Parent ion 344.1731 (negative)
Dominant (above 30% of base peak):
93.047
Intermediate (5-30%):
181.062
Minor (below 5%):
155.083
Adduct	[M-H]-
Neutral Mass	345.1801
Formula	C17H23N5O3
Smiles	CC(C)c1noc(C(NC(=O)Nc2cccnc2)C2CCOCC2)n1
Instrument	Bruker timsTOF Pro 2
Collision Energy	40 eV
Ccs	193.0
